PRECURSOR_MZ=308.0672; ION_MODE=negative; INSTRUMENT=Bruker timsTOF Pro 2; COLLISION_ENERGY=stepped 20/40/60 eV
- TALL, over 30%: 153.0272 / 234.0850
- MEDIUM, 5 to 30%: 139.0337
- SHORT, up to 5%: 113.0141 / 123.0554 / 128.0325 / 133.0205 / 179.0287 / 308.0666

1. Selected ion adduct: [M-H]-
2. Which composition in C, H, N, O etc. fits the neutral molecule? C14H13F2N3OS
3. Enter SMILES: Cc1cc(C)nc(SCC(=O)Nc2ccc(F)c(F)c2)n1
